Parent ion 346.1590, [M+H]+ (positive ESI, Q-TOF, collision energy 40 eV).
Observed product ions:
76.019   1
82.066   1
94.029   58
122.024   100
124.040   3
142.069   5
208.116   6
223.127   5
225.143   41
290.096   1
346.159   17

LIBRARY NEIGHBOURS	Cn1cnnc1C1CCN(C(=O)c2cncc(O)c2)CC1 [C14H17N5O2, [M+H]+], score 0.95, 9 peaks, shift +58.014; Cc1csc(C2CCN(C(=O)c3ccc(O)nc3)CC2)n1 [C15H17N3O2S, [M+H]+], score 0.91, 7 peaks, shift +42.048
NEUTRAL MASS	345.1511
FORMULA	C18H23N3O2S
FRAGMENTS	225.143 C12H21N2S+, 223.127 C12H19N2S+, 208.116 C12H18NS+, 142.069 C7H12NS+, 124.040 C6H6NO2+, 122.024 C6H4NO2+, 94.029 C5H4NO+
SMILES	Oc1cncc(C(=O)N2CCC(c3nc(C(C)(C)C)cs3)CC2)c1
